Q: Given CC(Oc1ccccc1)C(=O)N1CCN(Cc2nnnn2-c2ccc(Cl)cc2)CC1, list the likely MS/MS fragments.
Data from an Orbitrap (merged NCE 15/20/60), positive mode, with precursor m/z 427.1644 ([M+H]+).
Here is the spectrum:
**tall** 247.1443
**medium** 70.0648 84.0678 99.0913 121.0645
**short** 56.0492 93.0695 97.0757
